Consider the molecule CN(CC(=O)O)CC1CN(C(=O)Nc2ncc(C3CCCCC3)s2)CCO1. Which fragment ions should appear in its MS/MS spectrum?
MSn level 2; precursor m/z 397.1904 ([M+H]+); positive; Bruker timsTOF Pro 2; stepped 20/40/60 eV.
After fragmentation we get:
189.124|1.00
209.075|0.59
102.056|0.08
100.076|0.04
74.061|0.03
161.129|0.02
Collision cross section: 195.4
